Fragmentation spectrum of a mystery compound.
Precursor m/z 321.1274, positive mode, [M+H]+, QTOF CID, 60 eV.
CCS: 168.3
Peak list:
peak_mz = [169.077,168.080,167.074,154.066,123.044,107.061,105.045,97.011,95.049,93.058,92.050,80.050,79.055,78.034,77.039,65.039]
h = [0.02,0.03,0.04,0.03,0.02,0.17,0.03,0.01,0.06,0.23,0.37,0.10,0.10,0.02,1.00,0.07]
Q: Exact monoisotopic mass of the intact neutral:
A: 320.1195
Q: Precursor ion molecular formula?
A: C16H21N2O3S+
Q: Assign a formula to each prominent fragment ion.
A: 93.058 C6H7N+, 92.050 C6H6N+, 77.039 C6H5+
Q: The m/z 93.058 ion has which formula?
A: C6H7N+
Q: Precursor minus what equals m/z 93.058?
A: C10H14NO3S
Q: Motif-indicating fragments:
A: 77.039 = phenyl
Q: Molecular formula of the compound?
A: C16H20N2O3S
Q: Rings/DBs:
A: 8
Q: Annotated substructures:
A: methoxy; sulfonamide; benzene ring; pyridine
Q: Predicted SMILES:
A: COc1ccccc1S(=O)(=O)N(Cc1ccccn1)C(C)C
